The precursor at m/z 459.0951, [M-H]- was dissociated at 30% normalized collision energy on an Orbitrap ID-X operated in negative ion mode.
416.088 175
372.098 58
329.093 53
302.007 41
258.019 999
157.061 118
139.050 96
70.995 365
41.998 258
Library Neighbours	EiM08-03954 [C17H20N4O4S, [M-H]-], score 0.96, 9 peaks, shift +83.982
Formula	C18H19F3N4O5S
Fragments	416.088 C17H17F3N3O4S-, 41.998 CNO-
Smiles	Cc1nc(-c2ccc(OC(F)(F)F)cc2)sc1C(=O)NC(CCCNC(N)=O)C(=O)O
